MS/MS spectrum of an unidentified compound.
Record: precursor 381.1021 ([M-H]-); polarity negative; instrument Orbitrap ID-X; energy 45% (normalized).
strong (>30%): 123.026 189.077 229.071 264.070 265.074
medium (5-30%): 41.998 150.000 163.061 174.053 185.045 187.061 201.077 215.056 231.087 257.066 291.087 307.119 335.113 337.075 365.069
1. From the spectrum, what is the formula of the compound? C19H18N4O3S
2. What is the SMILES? CSc1ccccc1C(=O)Nc1nn(C)c2c1C(c1ccco1)CC(=O)N2
